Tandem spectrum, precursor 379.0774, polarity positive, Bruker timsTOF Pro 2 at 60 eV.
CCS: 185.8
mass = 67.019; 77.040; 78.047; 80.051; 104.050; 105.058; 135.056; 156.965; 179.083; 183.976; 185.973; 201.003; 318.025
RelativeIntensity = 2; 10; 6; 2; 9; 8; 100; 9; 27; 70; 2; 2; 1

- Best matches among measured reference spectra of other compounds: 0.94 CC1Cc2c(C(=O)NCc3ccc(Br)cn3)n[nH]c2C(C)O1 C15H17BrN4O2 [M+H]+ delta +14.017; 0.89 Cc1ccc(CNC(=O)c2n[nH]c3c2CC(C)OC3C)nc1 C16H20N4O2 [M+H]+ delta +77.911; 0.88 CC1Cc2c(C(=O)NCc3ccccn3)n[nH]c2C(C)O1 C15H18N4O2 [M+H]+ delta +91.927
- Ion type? [M+H]+
- Write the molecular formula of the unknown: C16H19BrN4O2
- Rings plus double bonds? 9
- Structural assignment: Cc1cc(CNC(=O)c2n[nH]c3c2CC(C)OC3C)ncc1Br
